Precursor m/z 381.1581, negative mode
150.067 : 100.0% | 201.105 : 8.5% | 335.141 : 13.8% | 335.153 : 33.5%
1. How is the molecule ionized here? [M+HCOO]-
2. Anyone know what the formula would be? C19H20N4O2
3. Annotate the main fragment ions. 335.153 C19H19N4O2-; 201.105 C12H13N2O-; 150.067 C7H8N3O-
4. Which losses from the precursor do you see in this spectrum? CH2O2 (formic acid from the adduct) to 335.153
5. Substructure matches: urea; benzene ring; pyridine
6. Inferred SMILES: Cc1ccc(-c2nc(CCNC(=O)NCc3cccnc3)co2)cc1
7. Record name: 3-{2-[2-(4-methylphenyl)-1,3-oxazol-4-yl]ethyl}-1-[(pyridin-3-yl)methyl]urea
8. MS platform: Bruker timsTOF Pro 2
9. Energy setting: 20 eV
10. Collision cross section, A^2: 200.8
